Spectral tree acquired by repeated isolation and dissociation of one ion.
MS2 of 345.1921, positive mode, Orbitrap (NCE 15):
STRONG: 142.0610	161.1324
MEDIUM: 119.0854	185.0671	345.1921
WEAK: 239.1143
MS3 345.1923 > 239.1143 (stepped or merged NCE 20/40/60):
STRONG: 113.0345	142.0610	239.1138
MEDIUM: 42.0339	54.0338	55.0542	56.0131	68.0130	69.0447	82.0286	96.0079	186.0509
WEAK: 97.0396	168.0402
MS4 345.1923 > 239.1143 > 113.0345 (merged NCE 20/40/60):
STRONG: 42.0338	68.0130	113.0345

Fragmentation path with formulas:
C18H25N4O3+ -(C8H10)-> C10H15N4O3+ -(C6H10N2O)-> C4H5N2O2+
Question: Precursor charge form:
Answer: [M+H]+
Question: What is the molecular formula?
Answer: C18H24N4O3
Question: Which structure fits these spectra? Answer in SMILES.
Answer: C(=O)(NC(c1ccc(CC)cc1)C(C)C)N1CC2(C1)NC(=O)NC2=O
